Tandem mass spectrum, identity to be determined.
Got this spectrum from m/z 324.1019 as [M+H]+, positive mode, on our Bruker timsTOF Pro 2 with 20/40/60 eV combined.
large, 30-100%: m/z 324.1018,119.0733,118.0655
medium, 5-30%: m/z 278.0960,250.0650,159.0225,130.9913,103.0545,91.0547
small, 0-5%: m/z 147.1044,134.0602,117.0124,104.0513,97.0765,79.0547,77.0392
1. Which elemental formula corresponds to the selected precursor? C14H18N3O4S+
2. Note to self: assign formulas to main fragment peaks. 278.0960 C13H16N3O2S+, 119.0733 C8H9N+, 118.0655 C8H8N+
3. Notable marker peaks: 91.0547 = benzyl/tropylium, 77.0392 = phenyl
4. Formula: C14H17N3O4S
5. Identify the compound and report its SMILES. CCn1nccc1S(=O)(=O)NC(Cc1ccccc1)C(=O)O
